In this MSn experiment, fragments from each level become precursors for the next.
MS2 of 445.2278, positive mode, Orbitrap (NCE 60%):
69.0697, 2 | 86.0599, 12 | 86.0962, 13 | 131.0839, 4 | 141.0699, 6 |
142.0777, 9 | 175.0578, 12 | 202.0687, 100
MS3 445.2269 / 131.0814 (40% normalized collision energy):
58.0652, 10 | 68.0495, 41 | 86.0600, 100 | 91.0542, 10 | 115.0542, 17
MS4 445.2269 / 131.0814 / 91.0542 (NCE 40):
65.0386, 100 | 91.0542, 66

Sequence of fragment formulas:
C23H33N4O3S+, minus C18H22N2OS gives C5H11N2O2+
Selected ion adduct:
[M+H]+
What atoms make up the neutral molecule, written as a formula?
C23H32N4O3S
Which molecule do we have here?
E3 ligase Ligand 1A
What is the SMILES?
c1cc(C(C)NC(=O)C2CC(O)CN2C(=O)C(N)C(C)(C)C)ccc1-c1scnc1C
